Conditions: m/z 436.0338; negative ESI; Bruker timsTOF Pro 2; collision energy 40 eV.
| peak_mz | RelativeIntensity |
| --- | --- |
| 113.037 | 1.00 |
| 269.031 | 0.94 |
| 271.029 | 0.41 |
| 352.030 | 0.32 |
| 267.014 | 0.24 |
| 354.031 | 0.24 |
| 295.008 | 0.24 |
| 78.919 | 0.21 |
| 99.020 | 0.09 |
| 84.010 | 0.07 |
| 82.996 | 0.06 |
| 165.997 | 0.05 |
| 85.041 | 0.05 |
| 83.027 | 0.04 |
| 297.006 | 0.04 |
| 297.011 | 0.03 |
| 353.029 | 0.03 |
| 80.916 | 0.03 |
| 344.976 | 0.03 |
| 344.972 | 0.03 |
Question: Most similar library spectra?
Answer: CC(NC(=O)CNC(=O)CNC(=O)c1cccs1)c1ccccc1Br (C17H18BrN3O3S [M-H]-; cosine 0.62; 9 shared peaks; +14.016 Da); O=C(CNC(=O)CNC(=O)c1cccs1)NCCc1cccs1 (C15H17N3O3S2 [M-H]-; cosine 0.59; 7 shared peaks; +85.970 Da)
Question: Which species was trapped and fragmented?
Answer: [M-H]-
Question: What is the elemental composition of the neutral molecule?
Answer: C18H20BrN3O3S
Question: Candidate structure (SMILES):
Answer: CCC(NC(=O)CNC(=O)CNC(=O)c1cccs1)c1ccc(Br)cc1
